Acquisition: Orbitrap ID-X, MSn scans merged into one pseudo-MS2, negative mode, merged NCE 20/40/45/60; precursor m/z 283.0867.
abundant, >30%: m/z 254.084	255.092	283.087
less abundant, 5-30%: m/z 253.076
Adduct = [M-H]-
Neutral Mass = 284.0950
Formula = C19H12N2O
Class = Organoheterocyclic compounds > Indoles and derivatives > Carbazoles
Smiles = O=Cc1c2[nH]c3ccccc3c2cc2[nH]c3ccccc3c12
Name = FICZ
